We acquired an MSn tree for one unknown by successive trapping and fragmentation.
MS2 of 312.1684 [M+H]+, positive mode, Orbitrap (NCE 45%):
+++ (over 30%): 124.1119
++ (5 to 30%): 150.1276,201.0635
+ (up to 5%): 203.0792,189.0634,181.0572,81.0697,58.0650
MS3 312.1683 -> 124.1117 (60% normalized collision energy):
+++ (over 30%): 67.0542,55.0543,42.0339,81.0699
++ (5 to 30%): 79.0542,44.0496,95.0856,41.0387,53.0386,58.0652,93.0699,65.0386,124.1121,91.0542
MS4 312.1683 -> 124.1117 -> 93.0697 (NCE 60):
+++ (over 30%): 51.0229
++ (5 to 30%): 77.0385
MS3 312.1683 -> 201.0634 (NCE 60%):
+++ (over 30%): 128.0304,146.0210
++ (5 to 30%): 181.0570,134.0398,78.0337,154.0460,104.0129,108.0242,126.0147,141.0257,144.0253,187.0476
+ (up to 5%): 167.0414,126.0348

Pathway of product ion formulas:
C16H21F3N3+ -(C8H7F3N2)-> C8H14N+ -(CH5N)-> C7H9+
C16H21F3N3+ -(C7H13N)-> C9H8F3N2+
formula	C16H20F3N3
smiles	FC(F)(F)c1cccnc1N1CC(N2CC3CCCC3C2)C1
